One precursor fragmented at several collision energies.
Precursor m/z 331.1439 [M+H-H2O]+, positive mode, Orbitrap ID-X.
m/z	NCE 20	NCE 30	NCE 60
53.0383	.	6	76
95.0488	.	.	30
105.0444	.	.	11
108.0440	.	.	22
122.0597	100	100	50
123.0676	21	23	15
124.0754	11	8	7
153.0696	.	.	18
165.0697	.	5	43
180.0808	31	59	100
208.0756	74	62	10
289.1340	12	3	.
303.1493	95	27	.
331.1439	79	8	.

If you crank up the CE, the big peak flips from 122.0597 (C7H8NO+) to 180.0808 (C13H10N+).
fragments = 303.1493 C20H19N2O+, 289.1340 C19H17N2O+, 208.0756 C14H10NO+, 180.0808 C13H10N+, 165.0697 C13H9+, 153.0696 C12H9+, 124.0754 C7H10NO+, 123.0676 C7H9NO+
formula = C21H20N2O3
smiles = c1cccc(C(O)(C(=O)NN=C(C)c2ccc(C)o2)c2ccccc2)c1
